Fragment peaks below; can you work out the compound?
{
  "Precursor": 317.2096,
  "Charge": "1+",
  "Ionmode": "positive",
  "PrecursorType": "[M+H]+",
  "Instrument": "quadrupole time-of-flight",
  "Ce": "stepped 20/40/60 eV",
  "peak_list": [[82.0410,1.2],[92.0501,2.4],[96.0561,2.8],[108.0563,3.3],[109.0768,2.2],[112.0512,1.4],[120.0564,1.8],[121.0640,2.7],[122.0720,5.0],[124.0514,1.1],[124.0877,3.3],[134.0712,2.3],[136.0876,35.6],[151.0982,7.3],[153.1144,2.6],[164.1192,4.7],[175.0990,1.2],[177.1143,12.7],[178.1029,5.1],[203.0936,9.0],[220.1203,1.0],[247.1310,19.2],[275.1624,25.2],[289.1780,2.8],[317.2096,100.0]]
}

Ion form [M+H]+; neutral M computed as 317.2096 - 1.0073 = 316.2023.
A 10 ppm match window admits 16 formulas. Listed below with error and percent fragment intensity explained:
C13H25FN6O2 +0.1 ppm, 46%
C14H29N4O2P -1.5 ppm, 49%
C16H24N6O +3.7 ppm, 90%
Best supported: C16H24N6O, mass error +3.7 ppm, RDBE 8.
Breaking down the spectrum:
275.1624 C13H19N6O+, loss of propene (C3H6)
247.1310 C11H15N6O+, loss of C5H10
177.1143 C9H13N4+, loss of C7H12N2O
151.0982 C7H11N4+, loss of C9H14N2O
136.0876 C7H10N3+, loss of C9H15N3O
For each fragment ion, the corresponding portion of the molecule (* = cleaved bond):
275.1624 *n1cnnc1C1CCCN(c2cc(OCC)ncn2)C1
247.1310 *Oc1cc(N2CCCC(c3nncn3*)C2)ncn1
151.0982 *N1CCCC(c2nncn2*)C1
Result: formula C16H24N6O, SMILES n1(C(C)C)cnnc1C1CCCN(c2cc(OCC)ncn2)C1
Positional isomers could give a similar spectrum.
